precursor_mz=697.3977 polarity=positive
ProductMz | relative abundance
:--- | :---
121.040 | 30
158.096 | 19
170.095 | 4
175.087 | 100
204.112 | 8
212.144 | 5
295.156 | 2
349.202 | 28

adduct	[2M+H]+
neutral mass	348.1950
formula	C21H24N4O
fragments	349.202 C21H25N4O+, 204.112 C11H14N3O+, 175.087 C10H11N2O+, 158.096 C11H12N+, 121.040 C6H5N2O+
smiles	Cc1ccc2c(CCNC(=O)c3ccc(NCC4CC4)nc3)c[nH]c2c1
instrument	Bruker timsTOF Pro 2
collision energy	60 eV
ccs	263.2
